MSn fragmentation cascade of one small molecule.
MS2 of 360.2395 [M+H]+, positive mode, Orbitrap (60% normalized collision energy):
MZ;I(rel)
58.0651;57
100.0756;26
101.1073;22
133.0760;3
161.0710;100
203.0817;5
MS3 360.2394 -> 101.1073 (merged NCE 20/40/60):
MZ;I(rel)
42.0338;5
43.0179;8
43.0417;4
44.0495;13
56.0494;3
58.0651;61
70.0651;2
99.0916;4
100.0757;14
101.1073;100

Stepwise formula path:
C19H30N5O2+ -(C14H17N3O2)-> C5H13N2+
formula	C19H29N5O2
smiles	Cc1[nH]c(=O)c(C#N)c(C)c1CCC(=O)NCC(C)N1CCN(C)CC1
